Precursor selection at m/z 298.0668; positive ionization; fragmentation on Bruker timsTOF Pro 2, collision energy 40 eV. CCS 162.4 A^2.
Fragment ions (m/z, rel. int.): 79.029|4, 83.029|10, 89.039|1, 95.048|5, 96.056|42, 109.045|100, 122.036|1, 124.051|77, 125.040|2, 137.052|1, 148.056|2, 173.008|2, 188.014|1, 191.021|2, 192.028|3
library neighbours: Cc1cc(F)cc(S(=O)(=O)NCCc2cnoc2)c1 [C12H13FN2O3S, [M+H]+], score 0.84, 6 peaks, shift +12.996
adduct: [M+H]+
formula: C12H12FN3O3S
fragments: 109.045 C7H6F+, 96.056 C4H6N3+, 79.029 C4H3N2+
smiles: COc1ccc(NS(=O)(=O)c2ccc(F)cc2C)nn1
